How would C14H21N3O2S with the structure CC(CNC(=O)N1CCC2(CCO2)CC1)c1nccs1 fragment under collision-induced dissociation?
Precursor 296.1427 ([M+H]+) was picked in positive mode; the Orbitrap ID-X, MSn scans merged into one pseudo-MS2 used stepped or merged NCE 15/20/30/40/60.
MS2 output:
42.0338 (21, C2H4N+), 58.9949 (37), 81.0698 (9, C6H9+), 98.0058 (33, C4H4NS+), 98.0963 (11, C6H12N+), 110.0963 (23, C7H12N+), 112.0215 (23, C5H6NS+), 113.0293 (11, C5H7NS+), 126.0371 (83, C6H8NS+), 128.1068 (100, C7H14NO+), 169.0430 (96, C7H9N2OS+), 296.1432 (28, C14H22N3O2S+)
